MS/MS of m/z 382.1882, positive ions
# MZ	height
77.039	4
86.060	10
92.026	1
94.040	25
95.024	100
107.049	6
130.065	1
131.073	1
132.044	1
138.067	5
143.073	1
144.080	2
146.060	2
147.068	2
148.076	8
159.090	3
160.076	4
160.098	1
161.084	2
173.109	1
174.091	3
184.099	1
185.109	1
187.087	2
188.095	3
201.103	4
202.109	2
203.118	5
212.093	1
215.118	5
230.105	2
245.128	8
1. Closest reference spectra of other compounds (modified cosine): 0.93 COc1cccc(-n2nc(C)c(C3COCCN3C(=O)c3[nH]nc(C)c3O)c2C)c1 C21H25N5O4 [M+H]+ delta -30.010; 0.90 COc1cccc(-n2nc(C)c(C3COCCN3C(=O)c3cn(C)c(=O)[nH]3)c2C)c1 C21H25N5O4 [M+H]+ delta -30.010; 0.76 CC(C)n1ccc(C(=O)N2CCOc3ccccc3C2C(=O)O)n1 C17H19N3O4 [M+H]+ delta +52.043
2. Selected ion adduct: [M+H]+
3. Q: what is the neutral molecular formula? C20H23N5O3
4. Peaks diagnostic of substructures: 77.039 = phenyl
5. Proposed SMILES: COc1cccc(-n2nc(C)c(C3COCCN3C(=O)c3cc[nH]n3)c2C)c1
6. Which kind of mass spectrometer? Bruker timsTOF Pro 2
7. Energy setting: 60 eV
8. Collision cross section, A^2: 194.4
